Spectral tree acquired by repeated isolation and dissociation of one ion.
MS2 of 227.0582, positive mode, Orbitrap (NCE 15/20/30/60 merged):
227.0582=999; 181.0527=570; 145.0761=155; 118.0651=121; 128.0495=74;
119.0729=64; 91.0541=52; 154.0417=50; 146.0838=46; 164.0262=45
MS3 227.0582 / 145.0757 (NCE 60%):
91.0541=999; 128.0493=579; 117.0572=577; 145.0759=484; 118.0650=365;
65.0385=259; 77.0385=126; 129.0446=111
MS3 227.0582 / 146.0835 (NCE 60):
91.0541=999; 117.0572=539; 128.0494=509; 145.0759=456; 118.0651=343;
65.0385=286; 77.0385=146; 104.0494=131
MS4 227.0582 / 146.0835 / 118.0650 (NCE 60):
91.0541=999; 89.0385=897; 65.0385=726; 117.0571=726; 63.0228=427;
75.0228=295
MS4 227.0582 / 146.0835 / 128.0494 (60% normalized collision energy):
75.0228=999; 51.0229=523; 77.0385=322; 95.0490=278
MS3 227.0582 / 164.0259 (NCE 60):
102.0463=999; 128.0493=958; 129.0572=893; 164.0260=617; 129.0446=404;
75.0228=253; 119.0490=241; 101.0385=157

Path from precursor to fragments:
C10H12ClN2O2+, minus CH3ClO2 gives C9H9N2+
C10H12ClN2O2+, minus CH2ClO2 gives C9H10N2+, minus CH2N gives C8H8N+
C10H12ClN2O2+, minus CH2ClO2 gives C9H10N2+, minus H4N gives C9H6N+
C10H12ClN2O2+, minus CH5NO2 gives C9H7ClN+
{"adduct": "[M+H]+", "formula": "C10H11ClN2O2", "smiles": "O=C(O)c1ccc(Cl)c(N2CCCC2)n1"}
